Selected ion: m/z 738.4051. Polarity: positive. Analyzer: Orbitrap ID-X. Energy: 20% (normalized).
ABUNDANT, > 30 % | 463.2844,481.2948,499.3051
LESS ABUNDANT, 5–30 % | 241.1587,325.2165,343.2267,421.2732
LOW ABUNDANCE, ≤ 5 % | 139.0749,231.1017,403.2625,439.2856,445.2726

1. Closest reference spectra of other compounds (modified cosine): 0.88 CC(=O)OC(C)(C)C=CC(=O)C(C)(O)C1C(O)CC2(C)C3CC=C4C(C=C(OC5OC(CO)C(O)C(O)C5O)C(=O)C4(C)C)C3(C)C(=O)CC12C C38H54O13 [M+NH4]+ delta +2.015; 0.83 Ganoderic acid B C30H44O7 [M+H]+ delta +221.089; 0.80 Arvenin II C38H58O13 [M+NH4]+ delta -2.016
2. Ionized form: [M+NH4]+
3. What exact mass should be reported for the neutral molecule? 720.3721
4. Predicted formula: C38H56O13
5. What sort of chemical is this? Lipids and lipid-like molecules > Steroids and steroid derivatives > Steroidal glycosides
6. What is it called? Arvenin I
7. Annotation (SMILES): CC(=O)OC(C)(C)C=CC(=O)C(C)(O)C1C(O)CC2(C)C3CC=C4C(CC(OC5OC(CO)C(O)C(O)C5O)C(=O)C4(C)C)C3(C)C(=O)CC12C
